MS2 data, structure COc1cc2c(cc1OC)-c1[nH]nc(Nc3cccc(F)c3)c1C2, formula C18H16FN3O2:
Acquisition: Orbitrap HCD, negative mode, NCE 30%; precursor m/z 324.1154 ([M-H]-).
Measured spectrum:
-----
- m/z=294.0672; h=1000
- m/z=309.0908; h=521
- m/z=324.1140; h=113
- m/z=280.0777; h=26
-----
